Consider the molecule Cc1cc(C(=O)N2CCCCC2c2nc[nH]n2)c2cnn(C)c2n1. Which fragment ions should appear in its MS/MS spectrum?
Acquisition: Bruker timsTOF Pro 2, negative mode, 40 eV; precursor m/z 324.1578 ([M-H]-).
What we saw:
strong (>30%): 118.0416 134.0724 146.0721 177.0776 189.0789
medium (5-30%): 107.0472 [C5H5N3-] 107.0505 190.0741
weak (<5%): 82.0399 [C3H4N3-] 107.0585 [C6H7N2-] 122.0695 [C6H8N3-]
Ion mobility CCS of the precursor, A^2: 190.5
